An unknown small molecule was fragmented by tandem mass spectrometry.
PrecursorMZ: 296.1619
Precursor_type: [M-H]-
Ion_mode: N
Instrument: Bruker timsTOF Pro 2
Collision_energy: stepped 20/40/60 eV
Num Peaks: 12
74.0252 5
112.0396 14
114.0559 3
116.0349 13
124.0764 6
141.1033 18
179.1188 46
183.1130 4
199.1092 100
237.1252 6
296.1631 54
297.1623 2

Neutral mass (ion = [M-H]-): 296.1619 + 1.0073 = 297.1692 Da.
Tolerance 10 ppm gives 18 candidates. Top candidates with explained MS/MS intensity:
C14H23N3O4 +1.1 ppm, 99%
C9H24ClN7O2 +4.0 ppm, 96%
C8H24N7O3P +4.6 ppm, 99%
Tie-break: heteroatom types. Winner C14H23N3O4 (+1.1 ppm, RDBE 5); runner-up C8H24N7O3P needs more element kinds.
The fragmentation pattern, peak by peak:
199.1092 C9H15N2O3-, loss of C5H7NO
179.1188 C10H15N2O-, loss of C4H7NO3
141.1033 C7H13N2O-, loss of C7H9NO3
124.0764 C7H10NO-, loss of C7H12N2O3
112.0396 C5H6NO2-, loss of C9H16N2O2
Result: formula C14H23N3O4, SMILES CC(=O)N1CC(OCC(=O)NC2CCC(=O)NC2(C)C)C1
